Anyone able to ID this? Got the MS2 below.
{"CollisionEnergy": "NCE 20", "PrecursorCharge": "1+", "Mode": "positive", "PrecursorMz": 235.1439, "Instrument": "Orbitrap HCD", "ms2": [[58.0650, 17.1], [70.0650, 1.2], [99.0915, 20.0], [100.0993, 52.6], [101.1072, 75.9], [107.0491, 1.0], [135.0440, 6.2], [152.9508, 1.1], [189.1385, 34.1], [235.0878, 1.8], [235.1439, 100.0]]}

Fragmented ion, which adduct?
[M+H]+
Formula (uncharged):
C13H18N2O2
Substructure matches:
carboxylic acid, tertiary amine, benzene ring, piperazine
Enter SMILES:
c1ccccc1C(C(=O)O)N1CCN(C)CC1
Common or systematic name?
2-(4-methylpiperazin-1-yl)-2-phenylacetic acid
